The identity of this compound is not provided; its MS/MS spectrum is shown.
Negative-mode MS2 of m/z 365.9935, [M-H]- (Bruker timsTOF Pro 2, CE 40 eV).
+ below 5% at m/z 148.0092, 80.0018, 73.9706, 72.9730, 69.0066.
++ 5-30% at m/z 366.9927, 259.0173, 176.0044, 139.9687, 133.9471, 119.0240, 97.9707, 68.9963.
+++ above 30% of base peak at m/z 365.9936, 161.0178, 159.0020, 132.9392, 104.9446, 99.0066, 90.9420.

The [M-H]- assignment implies a neutral mass of 365.9935 + 1.0073 = 367.0008 Da.
142 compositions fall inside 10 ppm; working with C12H9ClF3N3O3S (+0.7 ppm; RDBE 8).
Can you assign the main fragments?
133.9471 C3HClNOS-, loss of C9H7F3N2O2
132.9392 C3ClNOS-, loss of C9H8F3N2O2
119.0240 C6H3N2O-, loss of C6H5ClF3NO2S
104.9446 C2ClNS-, loss of C10H8F3N2O3
99.0066 C2H2F3O-, loss of C10H6ClN3O2S
97.9707 C3NOS-, loss of C9H8ClF3N2O2
68.9963 CF3-, loss of C11H8ClN3O3S
Annotation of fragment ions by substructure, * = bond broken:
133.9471 *c1snc(O)c1Cl
132.9392 *c1snc(O)c1Cl
119.0240 *NCc1cccnc1O*
99.0066 *OCC(F)(F)F
Answer: C12H9ClF3N3O3S, O=C(NCc1cccnc1OCC(F)(F)F)c1snc(O)c1Cl
